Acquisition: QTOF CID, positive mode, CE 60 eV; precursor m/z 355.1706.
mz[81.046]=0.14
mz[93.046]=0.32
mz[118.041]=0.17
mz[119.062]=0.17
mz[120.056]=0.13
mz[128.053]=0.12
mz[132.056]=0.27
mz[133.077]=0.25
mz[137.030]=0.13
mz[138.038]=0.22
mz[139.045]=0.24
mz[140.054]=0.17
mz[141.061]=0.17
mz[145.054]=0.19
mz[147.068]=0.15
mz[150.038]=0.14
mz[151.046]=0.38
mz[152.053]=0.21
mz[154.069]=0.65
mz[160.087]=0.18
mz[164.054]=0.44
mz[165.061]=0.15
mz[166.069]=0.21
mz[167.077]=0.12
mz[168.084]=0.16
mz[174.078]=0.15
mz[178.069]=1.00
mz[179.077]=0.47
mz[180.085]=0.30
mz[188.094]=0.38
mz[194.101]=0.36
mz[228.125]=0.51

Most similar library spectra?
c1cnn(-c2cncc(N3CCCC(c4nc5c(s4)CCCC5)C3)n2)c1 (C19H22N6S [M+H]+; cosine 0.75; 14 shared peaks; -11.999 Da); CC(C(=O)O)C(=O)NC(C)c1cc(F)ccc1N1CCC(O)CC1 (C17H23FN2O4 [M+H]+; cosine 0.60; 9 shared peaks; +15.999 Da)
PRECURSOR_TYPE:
[M+H]+
What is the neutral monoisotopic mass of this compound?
354.1627
Formulas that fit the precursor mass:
C18H22N6S (+1.9 ppm), C17H26F4OS (-2.0 ppm), C19H24F2O4 (-2.7 ppm), C17H29F3S2 (-8.3 ppm); 60 CHNOPSFCl formulas within 10 ppm
Neutral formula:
C18H22N6S
What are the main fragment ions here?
228.125 C12H14N5+; 179.077 C10H13NS+; 178.069 C10H12NS+; 164.054 C9H10NS+; 154.069 C8H12NS+
What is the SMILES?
CC(C)c1csc(C2CCCN(c3cncc(-n4cccn4)n3)C2)n1
